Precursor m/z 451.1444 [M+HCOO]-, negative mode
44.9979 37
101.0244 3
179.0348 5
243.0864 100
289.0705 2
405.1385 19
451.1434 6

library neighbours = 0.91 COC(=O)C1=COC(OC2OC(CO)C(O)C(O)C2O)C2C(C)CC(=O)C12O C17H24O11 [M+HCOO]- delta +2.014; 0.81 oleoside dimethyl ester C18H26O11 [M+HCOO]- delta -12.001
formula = C17H26O11
fragments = 405.1385 C17H25O11-, 243.0864 C11H15O6-, 44.9979 CHO2-
rdbe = 5
smiles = C12C(C(=O)OC)=COC(OC3OC(CO)C(O)C(O)C3O)C1C(C)(O)CC2O
name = Shanzhiside methyl ester
reported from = Barleria lupulina, Lamium amplexicaule, Phlomoides rotata, among others
instrument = Orbitrap ID-X
collision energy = 20% (normalized)
